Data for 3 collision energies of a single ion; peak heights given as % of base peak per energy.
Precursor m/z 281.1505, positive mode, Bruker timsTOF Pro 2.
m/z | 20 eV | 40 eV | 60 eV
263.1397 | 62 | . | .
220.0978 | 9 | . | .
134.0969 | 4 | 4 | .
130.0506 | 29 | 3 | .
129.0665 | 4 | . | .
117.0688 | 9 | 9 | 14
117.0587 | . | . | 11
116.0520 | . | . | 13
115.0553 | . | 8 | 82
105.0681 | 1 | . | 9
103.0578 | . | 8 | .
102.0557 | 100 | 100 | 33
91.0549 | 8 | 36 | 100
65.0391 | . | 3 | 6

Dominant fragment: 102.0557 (C4H8NO2+) at low energy, 91.0549 (C7H7+) at high energy.
{"adduct": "[M+H]+", "formula": "C14H20N2O4", "smiles": "COC(=O)N(C)CC(=O)NC(CO)Cc1ccccc1", "name": "methyl N-{[(1-hydroxy-3-phenylpropan-2-yl)carbamoyl]methyl}-N-methylcarbamate"}
